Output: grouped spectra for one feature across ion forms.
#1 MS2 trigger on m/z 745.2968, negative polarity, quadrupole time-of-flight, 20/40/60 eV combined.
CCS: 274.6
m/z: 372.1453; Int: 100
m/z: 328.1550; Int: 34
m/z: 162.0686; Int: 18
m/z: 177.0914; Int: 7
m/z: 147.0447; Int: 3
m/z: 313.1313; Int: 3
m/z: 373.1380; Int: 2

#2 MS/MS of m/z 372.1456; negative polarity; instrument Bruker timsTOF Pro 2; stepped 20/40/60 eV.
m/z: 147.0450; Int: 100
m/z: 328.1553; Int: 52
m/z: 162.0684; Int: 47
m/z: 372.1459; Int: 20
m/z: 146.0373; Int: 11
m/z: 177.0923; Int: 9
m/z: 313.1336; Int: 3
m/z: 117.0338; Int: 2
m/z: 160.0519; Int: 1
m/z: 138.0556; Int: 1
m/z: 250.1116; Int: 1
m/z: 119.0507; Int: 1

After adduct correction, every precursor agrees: 373.1520 from 745.2968 as [2M-H]-; 373.1529 from 372.1456 as [M-H]-.
formula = C20H23NO6
fragments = from the [M-H]- precursor, 328.1553 C19H22NO4-; 177.0923 C11H13O2-; 162.0684 C10H10O2-; 147.0450 C9H7O2-; 146.0373 C9H6O2-
smiles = COc1cc2c(cc1OC)C(CC(=O)O)N(C(=O)c1cc(C)oc1C)CC2
